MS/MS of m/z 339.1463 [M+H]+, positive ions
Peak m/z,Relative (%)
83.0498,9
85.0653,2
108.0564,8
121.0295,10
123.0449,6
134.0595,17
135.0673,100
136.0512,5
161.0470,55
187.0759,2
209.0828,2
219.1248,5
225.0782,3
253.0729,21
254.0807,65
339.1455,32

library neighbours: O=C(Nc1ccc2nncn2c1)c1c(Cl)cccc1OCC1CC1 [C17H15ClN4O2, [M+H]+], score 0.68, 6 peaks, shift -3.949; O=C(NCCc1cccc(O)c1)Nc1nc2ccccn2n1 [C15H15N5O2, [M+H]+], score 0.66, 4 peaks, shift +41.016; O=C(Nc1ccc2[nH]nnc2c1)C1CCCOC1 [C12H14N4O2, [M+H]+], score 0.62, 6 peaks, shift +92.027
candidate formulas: C18H18N4O3 (+3.4 ppm), C16H28Cl2O3 (-7.5 ppm), C11H15FN10O2 (+7.9 ppm); 52 CHNOPSFCl formulas within 10 ppm
formula: C18H18N4O3
smiles: O=C(Nc1ccc2nncn2c1)c1ccccc1OCC1CCCO1
instrument: Bruker timsTOF Pro 2
collision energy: 40 eV
ccs: 180.7
